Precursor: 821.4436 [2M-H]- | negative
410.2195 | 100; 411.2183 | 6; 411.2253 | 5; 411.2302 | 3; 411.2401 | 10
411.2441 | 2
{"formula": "C22H29N5O3", "instrument": "Bruker timsTOF Pro 2", "collision_energy": "20 eV", "ccs": "288.3"}
